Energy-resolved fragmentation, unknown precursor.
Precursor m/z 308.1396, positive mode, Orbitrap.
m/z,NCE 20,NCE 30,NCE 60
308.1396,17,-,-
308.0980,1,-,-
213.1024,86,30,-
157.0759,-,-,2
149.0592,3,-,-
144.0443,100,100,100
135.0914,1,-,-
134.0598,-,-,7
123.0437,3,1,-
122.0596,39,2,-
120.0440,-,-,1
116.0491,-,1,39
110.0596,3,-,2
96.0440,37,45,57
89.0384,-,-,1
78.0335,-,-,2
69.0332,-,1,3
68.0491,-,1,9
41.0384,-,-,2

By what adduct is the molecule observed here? [M+H]+
MS2 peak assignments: 213.1024 C13H13N2O+, 144.0443 C9H6NO+, 122.0596 C7H8NO+, 116.0491 C8H6N+, 96.0440 C5H6NO+
Determine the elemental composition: C18H17N3O2
Report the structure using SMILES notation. O=C(c1cc2ccccn2c1)N1CCC(Oc2ccncc2)C1
